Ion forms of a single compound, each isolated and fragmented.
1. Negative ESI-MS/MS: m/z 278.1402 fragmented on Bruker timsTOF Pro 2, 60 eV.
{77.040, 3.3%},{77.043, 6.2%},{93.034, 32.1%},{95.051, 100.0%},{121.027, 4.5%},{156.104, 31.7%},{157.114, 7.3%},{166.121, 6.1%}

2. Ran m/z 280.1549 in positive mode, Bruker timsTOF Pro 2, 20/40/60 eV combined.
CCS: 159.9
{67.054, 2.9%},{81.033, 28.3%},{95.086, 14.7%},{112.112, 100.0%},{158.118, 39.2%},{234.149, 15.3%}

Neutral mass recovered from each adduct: 279.1475 from 278.1402 as [M-H]-; 279.1476 from 280.1549 as [M+H]+.
What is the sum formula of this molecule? C15H21NO4. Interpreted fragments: from the [M+H]+ precursor, 234.149 C14H20NO2+, 158.118 C8H16NO2+, 112.112 C7H14N+, 95.086 C7H11+, 81.033 C5H5O+. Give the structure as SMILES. O=C(CCc1ccco1)NC1(C(=O)O)CCCCCC1.
